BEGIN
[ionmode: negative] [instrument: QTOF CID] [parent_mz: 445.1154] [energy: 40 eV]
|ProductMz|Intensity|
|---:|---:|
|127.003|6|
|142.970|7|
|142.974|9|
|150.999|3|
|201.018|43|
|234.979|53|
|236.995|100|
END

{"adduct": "[M-H]-", "candidate_formulas": "C23H24ClFN2O2S (-1.0 ppm), C12H25F2N8O2PS2 (-4.7 ppm), C14H28Cl2N6O4S (-9.6 ppm); 306 CHNOPSFCl formulas within 10 ppm", "formula": "C23H24ClFN2O2S", "fragments": "236.995 C12H7ClFS-, 234.979 C12H5ClFS-, 201.018 C12H6FS-, 127.003 C6H4FS-", "smiles": "O=C(NC1CCC(N2CCCC2=O)CC1)c1c(F)cccc1Sc1ccc(Cl)cc1"}
